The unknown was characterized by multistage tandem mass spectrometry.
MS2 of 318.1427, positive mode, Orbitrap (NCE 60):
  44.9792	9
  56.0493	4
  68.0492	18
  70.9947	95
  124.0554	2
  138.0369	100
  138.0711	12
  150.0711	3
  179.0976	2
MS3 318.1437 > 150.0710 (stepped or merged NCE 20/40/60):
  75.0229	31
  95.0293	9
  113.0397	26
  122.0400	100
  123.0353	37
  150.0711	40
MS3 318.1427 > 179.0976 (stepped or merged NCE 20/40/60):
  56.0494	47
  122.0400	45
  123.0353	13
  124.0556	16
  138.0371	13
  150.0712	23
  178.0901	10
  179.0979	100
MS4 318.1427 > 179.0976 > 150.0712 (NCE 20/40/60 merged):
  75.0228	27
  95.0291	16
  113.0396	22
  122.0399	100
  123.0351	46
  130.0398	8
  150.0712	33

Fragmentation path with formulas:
C17H21FN3S+ -(C8H12N2S)-> C9H9FN+
C17H21FN3S+ -(C7H9NS)-> C10H12FN2+ -(CH3N)-> C9H9FN+
Adduct	[M+H]+
Formula	C17H20FN3S
Smiles	Fc1ccccc1N1CCN(Cc2csc(C3CC3)n2)CC1
